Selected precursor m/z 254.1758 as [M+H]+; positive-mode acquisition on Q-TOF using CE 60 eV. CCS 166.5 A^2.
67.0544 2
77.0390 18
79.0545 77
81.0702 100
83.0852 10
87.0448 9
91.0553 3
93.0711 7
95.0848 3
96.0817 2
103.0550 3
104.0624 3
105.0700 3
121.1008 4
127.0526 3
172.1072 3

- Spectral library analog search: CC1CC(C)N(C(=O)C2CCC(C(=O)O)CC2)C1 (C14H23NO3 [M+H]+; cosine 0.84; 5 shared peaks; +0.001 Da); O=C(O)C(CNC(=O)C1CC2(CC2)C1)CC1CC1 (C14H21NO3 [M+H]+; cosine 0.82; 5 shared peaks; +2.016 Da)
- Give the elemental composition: C14H23NO3
- Assign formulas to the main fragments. 121.1008 C9H13+, 104.0624 C8H8+, 93.0711 C7H9+, 87.0448 C4H7O2+, 83.0852 C6H11+, 81.0702 C6H9+, 79.0545 C6H7+, 77.0390 C6H5+
- DBE: 4
- SMILES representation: O=C(NC1CC1C1CCCCC1)C1(O)CCOC1
- Name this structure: N-[(1R,2S)-2-cyclohexylcyclopropyl]-3-hydroxyoxolane-3-carboxamide
